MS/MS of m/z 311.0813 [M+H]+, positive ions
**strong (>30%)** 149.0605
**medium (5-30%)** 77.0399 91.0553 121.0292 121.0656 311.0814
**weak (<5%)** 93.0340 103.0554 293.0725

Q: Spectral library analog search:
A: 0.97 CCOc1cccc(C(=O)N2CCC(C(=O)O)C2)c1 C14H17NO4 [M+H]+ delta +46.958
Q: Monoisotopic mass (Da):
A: 310.0736
Q: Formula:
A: C12H14N4O4S
Q: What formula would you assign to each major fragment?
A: 149.0605 C9H9O2+, 121.0656 C8H9O+, 77.0399 C6H5+
Q: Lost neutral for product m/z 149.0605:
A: C3H6N4O2S
Q: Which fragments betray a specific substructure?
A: 77.0399 = phenyl
Q: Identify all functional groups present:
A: amide; sulfone; benzene ring
Q: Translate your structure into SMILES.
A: CCOc1cccc(C(=O)Nc2nnc(S(C)(=O)=O)[nH]2)c1
Q: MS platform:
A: Bruker timsTOF Pro 2
Q: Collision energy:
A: 20/40/60 eV combined
Q: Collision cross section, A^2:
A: 176.7
